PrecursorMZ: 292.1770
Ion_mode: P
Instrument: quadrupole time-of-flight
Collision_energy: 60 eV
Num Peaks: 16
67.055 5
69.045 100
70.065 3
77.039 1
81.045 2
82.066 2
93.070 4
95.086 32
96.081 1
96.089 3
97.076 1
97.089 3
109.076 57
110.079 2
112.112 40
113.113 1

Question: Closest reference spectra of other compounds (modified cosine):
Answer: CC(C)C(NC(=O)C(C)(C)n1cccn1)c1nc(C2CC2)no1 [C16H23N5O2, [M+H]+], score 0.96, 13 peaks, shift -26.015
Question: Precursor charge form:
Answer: [M+H]+
Question: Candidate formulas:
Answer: C14H21N5O2 (+0.7 ppm), C14H29NOS2 (+2.3 ppm), C9H22ClN9 (+3.6 ppm), C12H20F3N5 (+9.1 ppm), C14H26FNO2S (+9.9 ppm); 10 CHNOPSFCl formulas within 10 ppm
Question: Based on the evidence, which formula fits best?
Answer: C14H21N5O2
Question: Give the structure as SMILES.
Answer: Cc1noc(C(NC(=O)C(C)(C)n2cccn2)C(C)C)n1
Question: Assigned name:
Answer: 2-methyl-N-[2-methyl-1-(3-methyl-1,2,4-oxadiazol-5-yl)propyl]-2-(1H-pyrazol-1-yl)propanamide
